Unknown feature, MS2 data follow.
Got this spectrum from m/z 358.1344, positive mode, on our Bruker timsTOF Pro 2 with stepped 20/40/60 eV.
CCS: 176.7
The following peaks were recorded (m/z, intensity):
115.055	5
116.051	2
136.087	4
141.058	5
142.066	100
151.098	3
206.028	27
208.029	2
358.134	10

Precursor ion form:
[M+H]+
Neutral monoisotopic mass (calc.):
357.1259
The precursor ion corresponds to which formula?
C17H20N5O2S+
Assigned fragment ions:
206.028 C10H8NO2S+, 151.098 C7H11N4+, 142.066 C10H8N+, 141.058 C10H7N+, 136.087 C7H10N3+
m/z 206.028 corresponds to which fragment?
C10H8NO2S+
Precursor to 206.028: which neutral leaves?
C7H12N4
Suggest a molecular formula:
C17H19N5O2S
What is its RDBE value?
11
Which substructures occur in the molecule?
sulfonamide, benzene ring, pyridine
In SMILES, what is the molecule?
Cc1nc2n(n1)CCCC2NS(=O)(=O)Cc1cccc2cccnc12
